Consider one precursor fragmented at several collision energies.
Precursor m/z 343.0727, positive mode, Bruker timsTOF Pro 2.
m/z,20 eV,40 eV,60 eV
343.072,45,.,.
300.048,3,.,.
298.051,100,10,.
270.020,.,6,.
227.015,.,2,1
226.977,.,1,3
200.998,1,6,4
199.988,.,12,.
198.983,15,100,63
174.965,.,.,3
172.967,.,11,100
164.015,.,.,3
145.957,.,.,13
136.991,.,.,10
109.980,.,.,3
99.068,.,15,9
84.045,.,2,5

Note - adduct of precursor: [M+H]+
Peak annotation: 298.051 C13H14Cl2N3O+; 198.983 C8H5Cl2N2+
Give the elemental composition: C14H16Cl2N4O2
SMILES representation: CC1OCCN(Cc2cn3cc(Cl)cc(Cl)c3n2)C1C(N)=O
